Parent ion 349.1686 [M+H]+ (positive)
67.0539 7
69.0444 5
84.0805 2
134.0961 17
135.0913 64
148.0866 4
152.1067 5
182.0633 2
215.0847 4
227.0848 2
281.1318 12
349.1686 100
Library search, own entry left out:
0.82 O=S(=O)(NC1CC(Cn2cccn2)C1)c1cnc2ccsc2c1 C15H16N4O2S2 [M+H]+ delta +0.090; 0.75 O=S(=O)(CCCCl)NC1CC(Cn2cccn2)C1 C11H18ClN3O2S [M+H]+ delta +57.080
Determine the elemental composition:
C17H24N4O2S
Precursor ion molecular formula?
C17H25N4O2S+
Note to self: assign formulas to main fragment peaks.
281.1318 C14H21N2O2S+, 215.0847 C9H15N2O2S+, 148.0866 C8H10N3+, 135.0913 C8H11N2+, 134.0961 C9H12N+, 69.0444 C3H5N2+, 67.0539 C5H7+
What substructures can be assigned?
aniline nitrogen, sulfonamide, benzene ring, pyrazole
Resolved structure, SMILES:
Cc1ccc(S(=O)(=O)NC2CC(Cn3cccn3)C2)cc1N(C)C
Which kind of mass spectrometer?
Orbitrap ID-X
CE:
20% (normalized)
